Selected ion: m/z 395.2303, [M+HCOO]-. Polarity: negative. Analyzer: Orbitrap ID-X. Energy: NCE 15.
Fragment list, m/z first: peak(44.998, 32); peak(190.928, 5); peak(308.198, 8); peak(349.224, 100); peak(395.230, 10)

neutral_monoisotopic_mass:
350.2318
What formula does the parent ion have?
C19H31N4O5-
Major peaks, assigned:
349.224 C18H29N4O3-, 308.198 C16H26N3O3-
m/z 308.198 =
C16H26N3O3-
Neutral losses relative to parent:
CH2O2 (formic acid from the adduct) to 349.224
What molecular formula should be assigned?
C18H30N4O3
Equivalents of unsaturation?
6
Substructure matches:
tertiary amine, urea, morpholine
Q: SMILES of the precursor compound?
CCc1onc(C)c1NC(=O)NCC1(N2CCOCC2)CCCCC1
